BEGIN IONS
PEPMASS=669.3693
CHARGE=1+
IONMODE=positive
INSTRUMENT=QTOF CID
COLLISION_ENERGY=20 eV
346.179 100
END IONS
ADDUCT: [2M+Na]+
NEUTRAL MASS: 323.1897
FORMULA: C18H26FNO3
FRAGMENTS: 346.179 C18H26FNNaO3+
